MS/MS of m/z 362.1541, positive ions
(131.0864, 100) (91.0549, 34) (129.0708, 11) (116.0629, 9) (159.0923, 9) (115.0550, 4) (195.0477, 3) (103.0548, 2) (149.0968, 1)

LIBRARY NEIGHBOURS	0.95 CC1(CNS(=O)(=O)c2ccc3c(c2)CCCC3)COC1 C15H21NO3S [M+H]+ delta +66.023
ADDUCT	[M+H]+
FORMULA	C18H23N3O3S
FRAGMENTS	131.0864 C10H11+; 129.0708 C10H9+; 91.0549 C7H7+
DIAGNOSTIC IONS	91.0549 = benzyl/tropylium
SMILES	c1(CC2CCCC2)nnc(NS(=O)(=O)c2ccc3c(c2)CCCC3)o1
INSTRUMENT	Bruker timsTOF Pro 2
COLLISION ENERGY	40 eV
CCS	193.7
